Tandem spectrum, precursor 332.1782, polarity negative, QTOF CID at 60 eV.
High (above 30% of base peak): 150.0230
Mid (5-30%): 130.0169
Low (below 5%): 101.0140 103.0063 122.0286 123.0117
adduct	[M-H]-
formula	C18H24FN3O2
smiles	CCC(CC)C(=O)N1CCC(Nc2nc3cc(F)ccc3o2)CC1
